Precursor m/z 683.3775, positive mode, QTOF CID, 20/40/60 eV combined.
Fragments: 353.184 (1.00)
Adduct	[2M+Na]+
Formula	C19H26N2O3
